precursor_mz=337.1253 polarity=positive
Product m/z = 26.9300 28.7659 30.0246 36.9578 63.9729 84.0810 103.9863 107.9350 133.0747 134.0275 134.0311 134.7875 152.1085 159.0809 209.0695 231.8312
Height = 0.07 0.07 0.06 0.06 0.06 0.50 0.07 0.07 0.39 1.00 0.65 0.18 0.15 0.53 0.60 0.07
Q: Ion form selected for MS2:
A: [M+H]+
Q: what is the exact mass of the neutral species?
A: 336.1177
Q: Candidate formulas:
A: C13H24N2O4S2 (+0.8 ppm), C15H23Cl2FN2O (+2.6 ppm), C9H23F2N4O3PS (-4.9 ppm); 72 CHNOPSFCl formulas within 10 ppm
Q: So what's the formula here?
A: C13H24N2O4S2
Q: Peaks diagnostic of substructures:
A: 84.0810 = tetrahydropyridinium (piperidine type)
Q: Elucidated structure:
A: O=S(=O)(CC1CCC1)NC1CCCN(S(=O)(=O)C2CC2)C1
Q: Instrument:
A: Bruker timsTOF Pro 2
Q: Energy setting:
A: 40 eV
Q: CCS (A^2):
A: 182.0
